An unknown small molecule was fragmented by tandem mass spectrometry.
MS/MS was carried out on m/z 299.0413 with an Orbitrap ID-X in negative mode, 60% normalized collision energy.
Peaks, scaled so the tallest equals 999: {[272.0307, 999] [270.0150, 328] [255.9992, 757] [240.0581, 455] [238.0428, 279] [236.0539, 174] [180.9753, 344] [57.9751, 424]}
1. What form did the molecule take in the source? [M-H]-
2. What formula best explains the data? C16H13ClN2S
3. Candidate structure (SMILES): c12cc(Cl)ccc1NC(=S)CN=C2c1ccccc1C
